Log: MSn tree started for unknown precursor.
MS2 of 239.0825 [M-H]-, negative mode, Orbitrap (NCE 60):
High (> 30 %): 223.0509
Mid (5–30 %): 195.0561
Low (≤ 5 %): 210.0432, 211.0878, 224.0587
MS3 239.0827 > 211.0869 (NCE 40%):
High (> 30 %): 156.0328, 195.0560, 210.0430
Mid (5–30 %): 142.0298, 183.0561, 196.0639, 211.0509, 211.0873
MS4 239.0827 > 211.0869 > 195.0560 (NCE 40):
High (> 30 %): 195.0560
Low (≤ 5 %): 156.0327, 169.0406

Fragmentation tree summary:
C14H11N2O2- -(CO)-> C13H11N2O- -(CH4)-> C12H7N2O-
Formula	C14H12N2O2
Smiles	CC(C)c1nc2c([nH]1)C(=O)C(=O)c1ccccc1-2
